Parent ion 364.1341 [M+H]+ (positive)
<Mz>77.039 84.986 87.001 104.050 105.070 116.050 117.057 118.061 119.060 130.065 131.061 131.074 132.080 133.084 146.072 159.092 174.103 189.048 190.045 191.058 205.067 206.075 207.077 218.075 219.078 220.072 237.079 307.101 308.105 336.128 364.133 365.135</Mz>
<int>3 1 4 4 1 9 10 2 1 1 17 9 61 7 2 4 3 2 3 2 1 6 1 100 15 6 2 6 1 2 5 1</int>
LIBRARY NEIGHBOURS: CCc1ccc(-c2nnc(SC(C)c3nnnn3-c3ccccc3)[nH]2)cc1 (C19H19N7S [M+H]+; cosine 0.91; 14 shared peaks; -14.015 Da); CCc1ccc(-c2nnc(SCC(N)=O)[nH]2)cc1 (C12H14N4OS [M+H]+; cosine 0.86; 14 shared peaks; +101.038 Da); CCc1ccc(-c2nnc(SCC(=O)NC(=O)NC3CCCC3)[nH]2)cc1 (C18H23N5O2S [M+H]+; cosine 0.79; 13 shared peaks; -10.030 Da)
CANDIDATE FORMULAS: C18H17N7S (+0.6 ppm), C10H18F5N7S (+1.0 ppm), C14H22FN3O5S (+1.1 ppm); 93 CHNOPSFCl formulas within 10 ppm
FORMULA: C18H17N7S
FRAGMENTS: 218.075 C11H12N3S+, 206.075 C10H12N3S+, 77.039 C6H5+
SMILES: CCc1ccc(-c2nc(SCc3nnnn3-c3ccccc3)n[nH]2)cc1
INSTRUMENT: Bruker timsTOF Pro 2
COLLISION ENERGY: stepped 20/40/60 eV
CCS: 191.0
